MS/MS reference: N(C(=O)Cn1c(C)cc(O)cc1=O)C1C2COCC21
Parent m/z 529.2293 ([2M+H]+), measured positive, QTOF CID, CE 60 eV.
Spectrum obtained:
above 30% of base peak at m/z 166.051,138.056.
5-30% at m/z 110.059,84.045.
